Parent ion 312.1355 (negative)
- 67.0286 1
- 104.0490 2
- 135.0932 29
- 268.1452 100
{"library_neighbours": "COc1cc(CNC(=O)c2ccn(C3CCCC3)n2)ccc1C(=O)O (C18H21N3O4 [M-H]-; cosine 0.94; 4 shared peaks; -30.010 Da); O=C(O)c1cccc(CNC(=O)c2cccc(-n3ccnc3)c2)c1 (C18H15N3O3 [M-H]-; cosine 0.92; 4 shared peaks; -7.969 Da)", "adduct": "[M-H]-", "formula": "C17H19N3O3", "precursor_ion": "C17H18N3O3-", "groups": "carboxylic acid, amide, benzene ring, pyrazole", "smiles": "c1cccc(C(NC(=O)c2ccn(C3CCCC3)n2)C(=O)O)c1", "instrument": "Bruker timsTOF Pro 2", "collision_energy": "20/40/60 eV combined", "ccs": "196.5"}
